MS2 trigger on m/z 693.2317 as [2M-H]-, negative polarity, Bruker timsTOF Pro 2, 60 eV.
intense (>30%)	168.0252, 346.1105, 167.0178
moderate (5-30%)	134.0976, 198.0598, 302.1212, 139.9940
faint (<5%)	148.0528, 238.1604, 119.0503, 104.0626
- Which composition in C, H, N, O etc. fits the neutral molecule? C18H21NO4S
- What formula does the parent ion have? C36H41N2O8S2-
- Main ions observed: 346.1105 C18H20NO4S-; 302.1212 C17H20NO2S-; 198.0598 C9H12NO2S-; 168.0252 C8H8O2S-; 167.0178 C8H7O2S-; 148.0528 C9H8O2-; 139.9940 C6H4O2S-; 134.0976 C9H12N-
- Report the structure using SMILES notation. Cc1cc(C)cc(N(C)S(=O)(=O)c2ccc(CCC(=O)O)cc2)c1
